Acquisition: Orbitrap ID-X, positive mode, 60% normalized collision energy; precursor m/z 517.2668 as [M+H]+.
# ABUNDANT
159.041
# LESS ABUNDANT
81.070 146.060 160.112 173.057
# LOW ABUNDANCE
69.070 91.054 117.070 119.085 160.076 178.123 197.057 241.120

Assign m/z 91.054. C7H7+. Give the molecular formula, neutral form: C29H35F3N2O3. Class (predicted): Benzene and substituted derivatives / Trifluoromethylbenzenes. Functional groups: carboxylic acid, tertiary amine, benzene ring, trifluoromethyl. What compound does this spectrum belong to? Siponimod. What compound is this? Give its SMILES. CCc1cc(C(C)=NOCc2ccc(C3CCCCC3)c(C(F)(F)F)c2)ccc1CN1CC(C(=O)O)C1.
